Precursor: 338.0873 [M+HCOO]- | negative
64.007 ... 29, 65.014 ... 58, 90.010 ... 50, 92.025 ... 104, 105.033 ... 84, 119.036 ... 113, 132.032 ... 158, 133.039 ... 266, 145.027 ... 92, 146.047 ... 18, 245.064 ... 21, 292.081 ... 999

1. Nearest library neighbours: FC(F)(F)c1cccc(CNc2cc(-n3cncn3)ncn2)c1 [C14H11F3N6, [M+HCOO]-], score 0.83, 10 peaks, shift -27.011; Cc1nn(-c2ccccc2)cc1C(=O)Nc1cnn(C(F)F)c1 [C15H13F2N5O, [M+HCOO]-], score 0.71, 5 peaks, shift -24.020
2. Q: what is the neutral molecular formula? C13H10F3N5
3. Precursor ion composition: C14H11F3N5O2-
4. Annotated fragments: 292.081 C13H9F3N5-; 133.039 C5H3N5-; 132.032 C5H2N5-
5. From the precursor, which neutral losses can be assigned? CH2O2 (formic acid from the adduct) to 292.081
6. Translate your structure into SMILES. c12ncnc(NCc3cccc(C(F)(F)F)c3)c1cn[nH]2
7. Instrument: Orbitrap ID-X, MSn scans merged into one pseudo-MS2
8. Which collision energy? merged NCE 15/20/40/60
